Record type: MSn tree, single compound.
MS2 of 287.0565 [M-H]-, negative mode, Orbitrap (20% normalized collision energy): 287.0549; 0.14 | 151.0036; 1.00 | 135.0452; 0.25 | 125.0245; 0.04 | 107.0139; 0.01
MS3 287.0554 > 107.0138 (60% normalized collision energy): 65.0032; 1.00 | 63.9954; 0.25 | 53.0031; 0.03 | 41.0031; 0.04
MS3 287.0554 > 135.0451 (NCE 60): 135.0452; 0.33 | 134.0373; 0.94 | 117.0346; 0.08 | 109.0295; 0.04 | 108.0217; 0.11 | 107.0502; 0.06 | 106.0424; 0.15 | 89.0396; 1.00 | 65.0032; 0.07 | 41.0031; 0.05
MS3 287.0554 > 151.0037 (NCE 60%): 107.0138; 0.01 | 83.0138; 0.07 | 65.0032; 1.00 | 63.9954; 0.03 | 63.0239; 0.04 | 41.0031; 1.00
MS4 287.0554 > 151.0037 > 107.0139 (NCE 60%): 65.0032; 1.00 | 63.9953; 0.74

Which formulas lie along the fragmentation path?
C15H11O6- -(C9H8O4)-> C6H3O2-
C15H11O6- -(C7H4O4)-> C8H7O2-
C15H11O6- -(C8H8O2)-> C7H3O4- -(CO2)-> C6H3O2-
Q: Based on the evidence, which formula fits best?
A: C15H12O6
Q: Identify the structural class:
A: Flavans
Q: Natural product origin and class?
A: Shikimates and Phenylpropanoids > Flavonoids
Q: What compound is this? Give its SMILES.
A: O=C1CC(c2ccc(O)c(O)c2)Oc2cc(O)cc(O)c21
Q: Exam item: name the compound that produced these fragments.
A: Eriodictyol
